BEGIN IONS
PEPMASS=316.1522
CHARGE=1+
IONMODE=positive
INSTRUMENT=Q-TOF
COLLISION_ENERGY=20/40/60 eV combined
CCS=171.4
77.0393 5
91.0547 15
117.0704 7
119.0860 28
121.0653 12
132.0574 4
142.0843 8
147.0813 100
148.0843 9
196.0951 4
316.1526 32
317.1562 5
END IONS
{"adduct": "[M+H]+", "neutral_mass": "315.1446", "candidate_formulas": "C16H20F3NO2 (+1.0 ppm), C12H22N5O3P (-3.5 ppm), C11H21ClF3N5 (+3.7 ppm), C11H27ClN3O3P (-9.3 ppm); 37 CHNOPSFCl formulas within 10 ppm", "formula": "C16H20F3NO2", "fragments": "196.0951 C8H13F3NO+; 142.0843 C5H11F3N+; 132.0574 C9H8O+; 121.0653 C8H9O+; 119.0860 C9H11+; 117.0704 C9H9+; 91.0547 C7H7+", "smiles": "Cc1ccc2c(c1)CCC(C(=O)NCC(C)(C)C(F)(F)F)O2"}
